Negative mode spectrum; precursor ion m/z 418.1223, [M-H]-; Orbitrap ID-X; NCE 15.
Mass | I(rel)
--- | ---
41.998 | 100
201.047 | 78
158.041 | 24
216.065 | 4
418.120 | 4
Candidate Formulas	C16H15F6N7 (+0.6 ppm), C20H19F2N3O5 (+0.7 ppm), C15H22F5N3O3S (-1.5 ppm), C16H32ClFNO2PS2 (+2.7 ppm); 98 CHNOPSFCl formulas within 5 ppm
Formula	C20H19F2N3O5
Groups	lactam; urea; benzene ring
Smiles	O=C(Nc1ccc(OC(F)F)cc1)NC1CC(=O)N(c2ccc3c(c2)OCCO3)C1
